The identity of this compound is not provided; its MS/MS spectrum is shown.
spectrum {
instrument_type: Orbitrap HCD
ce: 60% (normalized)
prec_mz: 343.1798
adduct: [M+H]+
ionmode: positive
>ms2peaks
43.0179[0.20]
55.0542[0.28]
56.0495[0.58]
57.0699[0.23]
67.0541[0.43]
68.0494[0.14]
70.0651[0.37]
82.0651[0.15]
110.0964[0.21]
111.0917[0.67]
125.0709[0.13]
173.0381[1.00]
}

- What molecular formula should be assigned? C15H26N4O3S
- functional_groups: tertiary amine; sulfonamide; pyrrolidine; pyrazole
- Which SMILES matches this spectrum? Cc1nn(C)c(C)c1S(=O)(=O)NC1CCN(C2CCOCC2)C1
